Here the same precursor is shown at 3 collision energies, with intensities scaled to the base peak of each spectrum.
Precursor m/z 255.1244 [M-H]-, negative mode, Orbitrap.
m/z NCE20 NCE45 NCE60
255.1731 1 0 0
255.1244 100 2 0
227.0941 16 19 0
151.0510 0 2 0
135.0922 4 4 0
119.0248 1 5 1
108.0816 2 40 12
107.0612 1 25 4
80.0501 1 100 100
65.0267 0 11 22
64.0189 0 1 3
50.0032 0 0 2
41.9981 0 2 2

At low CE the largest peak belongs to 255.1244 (C14H15N4O-); by high CE, 80.0501 (C5H6N-) is largest.
Fragments: 227.0941 C12H11N4O-; 107.0612 C6H7N2-; 80.0501 C5H6N-; 65.0267 C4H3N-
Formula: C14H16N4O
Smiles: Cn1ncc(C2CCC2)c1C(=O)Nc1ccncc1
Name: 4-cyclobutyl-1-methyl-N-(pyridin-4-yl)-1H-pyrazole-5-carboxamide
